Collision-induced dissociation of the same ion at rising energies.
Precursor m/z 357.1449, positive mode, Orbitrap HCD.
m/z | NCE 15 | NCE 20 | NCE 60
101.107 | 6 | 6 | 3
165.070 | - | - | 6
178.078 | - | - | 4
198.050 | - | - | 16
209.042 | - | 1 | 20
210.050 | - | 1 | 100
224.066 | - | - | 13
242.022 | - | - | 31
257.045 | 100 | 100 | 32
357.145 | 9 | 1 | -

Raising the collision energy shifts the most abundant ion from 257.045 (C15H13S2+) to 210.050 (C14H10S+).
Question: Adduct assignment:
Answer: [M+H]+
Question: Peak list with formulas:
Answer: 257.045 C15H13S2+, 242.022 C14H10S2+, 224.066 C15H12S+, 210.050 C14H10S+, 209.042 C14H9S+, 198.050 C13H10S+
Question: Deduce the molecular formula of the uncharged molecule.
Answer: C20H24N2S2
Question: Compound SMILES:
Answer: CSc1ccc2c(c1)C(N1CCN(C)CC1)Cc1ccccc1S2
